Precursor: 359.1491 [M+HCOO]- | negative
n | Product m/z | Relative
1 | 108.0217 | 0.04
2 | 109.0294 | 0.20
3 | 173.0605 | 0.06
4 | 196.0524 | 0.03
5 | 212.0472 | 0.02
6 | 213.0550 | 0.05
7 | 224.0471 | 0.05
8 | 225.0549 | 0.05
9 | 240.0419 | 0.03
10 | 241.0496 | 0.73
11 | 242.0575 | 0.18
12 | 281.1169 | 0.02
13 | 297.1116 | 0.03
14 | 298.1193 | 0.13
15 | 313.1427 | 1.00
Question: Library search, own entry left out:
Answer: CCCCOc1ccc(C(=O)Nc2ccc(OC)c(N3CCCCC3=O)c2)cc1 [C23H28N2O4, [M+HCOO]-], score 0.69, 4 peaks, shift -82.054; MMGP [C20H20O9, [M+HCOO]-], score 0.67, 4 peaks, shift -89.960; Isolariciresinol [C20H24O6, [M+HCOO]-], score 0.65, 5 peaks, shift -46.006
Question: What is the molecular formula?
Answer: C19H22O4
Question: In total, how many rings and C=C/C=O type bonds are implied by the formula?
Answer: 9
Question: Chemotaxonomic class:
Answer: Aryltetralin lignans
Question: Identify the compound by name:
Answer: (+)-(7'S,8S,8'S)-3',4,4'-trihydroxy-5-methoxy-2,7'-cyclolignan
Question: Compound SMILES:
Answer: COc1cc2c(cc1O)C(c1ccc(O)c(O)c1)C(C)C(C)C2
Question: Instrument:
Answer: Orbitrap ID-X, MSn scans merged into one pseudo-MS2
Question: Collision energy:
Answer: NCE 15/20/40/60 merged
